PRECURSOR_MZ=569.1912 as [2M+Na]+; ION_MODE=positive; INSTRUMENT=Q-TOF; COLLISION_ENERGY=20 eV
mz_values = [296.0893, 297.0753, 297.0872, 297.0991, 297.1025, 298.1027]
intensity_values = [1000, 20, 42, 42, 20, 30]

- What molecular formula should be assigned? C15H15NO4
